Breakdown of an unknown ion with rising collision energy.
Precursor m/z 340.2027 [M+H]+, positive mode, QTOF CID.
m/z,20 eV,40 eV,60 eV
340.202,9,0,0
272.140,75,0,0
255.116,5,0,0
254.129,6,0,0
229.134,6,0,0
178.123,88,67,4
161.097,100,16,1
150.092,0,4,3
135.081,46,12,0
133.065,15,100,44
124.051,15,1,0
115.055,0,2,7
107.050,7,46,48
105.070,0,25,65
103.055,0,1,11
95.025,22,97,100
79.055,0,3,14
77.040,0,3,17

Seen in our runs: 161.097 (C11H13O+) tops the low-energy scan, 95.025 (C4H3N2O+) tops the high-energy scan.
1. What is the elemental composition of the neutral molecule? C20H25N3O2
2. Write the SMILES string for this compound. CCOc1ccc(C2CC2NC(=O)c2ccnn2C2CCCC2)cc1
